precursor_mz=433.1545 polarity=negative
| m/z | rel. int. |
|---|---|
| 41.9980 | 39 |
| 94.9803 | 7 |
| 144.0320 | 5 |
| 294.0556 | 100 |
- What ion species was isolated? [M-H]-
- Enter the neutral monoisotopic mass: 434.1624
- What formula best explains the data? C20H26N4O5S
- Write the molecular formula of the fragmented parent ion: C20H25N4O5S-
- Can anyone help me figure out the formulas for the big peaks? 294.0556 C12H12N3O4S-; 41.9980 CNO-
- Proper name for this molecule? N-(4-METHYLCYCLOHEXYL)-5-[4-(MORPHOLINE-4-SULFONYL)PHENYL]-1,3,4-OXADIAZOLE-2-CARBOXAMIDE
- Write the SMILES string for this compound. CC1CCC(NC(=O)c2nnc(-c3ccc(S(=O)(=O)N4CCOCC4)cc3)o2)CC1
- Instrument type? Orbitrap ID-X
- Energy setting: stepped or merged NCE 15/20/60
